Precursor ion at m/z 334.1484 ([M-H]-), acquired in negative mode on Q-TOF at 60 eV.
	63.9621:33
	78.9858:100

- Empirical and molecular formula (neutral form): C18H25NO3S
- Precursor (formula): C18H24NO3S-
- Detected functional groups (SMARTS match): amide; sulfone; benzene ring
- Canonical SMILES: CC(C)=CC1C(C(=O)Nc2ccccc2CS(C)(=O)=O)C1(C)C
